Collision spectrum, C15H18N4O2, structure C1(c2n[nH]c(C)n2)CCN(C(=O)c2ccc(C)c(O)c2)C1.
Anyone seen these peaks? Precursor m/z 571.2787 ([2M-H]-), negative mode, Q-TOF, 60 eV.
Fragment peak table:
<peaks>
122.0715 , 107
151.0988 , 119
162.0563 , 35
257.1300 , 45
285.1351 , 999
</peaks>
CCS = 241.0
